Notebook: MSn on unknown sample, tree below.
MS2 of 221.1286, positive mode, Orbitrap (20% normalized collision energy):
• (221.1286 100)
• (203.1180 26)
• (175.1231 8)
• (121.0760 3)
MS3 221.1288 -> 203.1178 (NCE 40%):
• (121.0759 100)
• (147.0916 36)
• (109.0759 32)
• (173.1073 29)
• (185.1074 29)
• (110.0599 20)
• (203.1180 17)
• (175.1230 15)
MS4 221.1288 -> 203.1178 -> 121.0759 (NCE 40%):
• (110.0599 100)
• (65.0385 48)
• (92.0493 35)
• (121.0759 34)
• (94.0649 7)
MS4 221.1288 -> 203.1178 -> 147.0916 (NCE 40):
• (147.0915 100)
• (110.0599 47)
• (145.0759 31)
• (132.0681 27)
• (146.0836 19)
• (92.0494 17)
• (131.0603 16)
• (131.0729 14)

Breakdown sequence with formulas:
C12H17N2O2+ -(H2O)-> C12H15N2O+ -(C5H6O)-> C7H9N2+
C12H17N2O2+ -(H2O)-> C12H15N2O+ -(C3H4O)-> C9H11N2+
What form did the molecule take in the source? [M+H]+. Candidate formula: C12H16N2O2. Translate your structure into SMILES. Cc1ccc(N2CCC(C(=O)O)CC2)nc1.
